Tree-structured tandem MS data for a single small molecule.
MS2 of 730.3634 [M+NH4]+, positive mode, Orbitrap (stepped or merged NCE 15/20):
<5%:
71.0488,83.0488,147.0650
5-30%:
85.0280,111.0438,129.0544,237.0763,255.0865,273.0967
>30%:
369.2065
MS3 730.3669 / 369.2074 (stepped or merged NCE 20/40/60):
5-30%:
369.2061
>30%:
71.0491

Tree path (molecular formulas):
C35H56NO15+, minus C12H27NO11 gives C23H29O4+
formula	C35H52O15
smiles	CC1OC(OC2CCC3(C=O)C(CCC4C3CCC3(C)C(C5=CC(=O)OC5)C(O)CC43O)C2)C(O)C(O)C1OC1OC(CO)C(O)C(O)C1O
